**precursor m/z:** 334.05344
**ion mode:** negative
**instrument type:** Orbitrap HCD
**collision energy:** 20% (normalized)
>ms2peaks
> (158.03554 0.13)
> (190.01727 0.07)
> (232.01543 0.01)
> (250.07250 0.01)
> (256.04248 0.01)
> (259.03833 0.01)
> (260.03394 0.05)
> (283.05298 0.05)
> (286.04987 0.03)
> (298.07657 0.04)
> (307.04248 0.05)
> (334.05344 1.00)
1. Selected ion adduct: [M-H]-
2. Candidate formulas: C14H14ClN5OS (-0.1 ppm), C11H15ClFN5O2S (-3.5 ppm), C12H18NO6PS (+4.4 ppm); 43 CHNOPSFCl formulas within 5 ppm
3. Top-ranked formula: C14H14ClN5OS
4. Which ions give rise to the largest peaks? 298.07657 C14H12N5OS-, 283.05298 C13H9N5OS-, 260.03394 C11H7ClN5O-
5. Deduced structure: CSCCNc1cnn(-c2nc3ccccc3[nH]2)c(=O)c1Cl
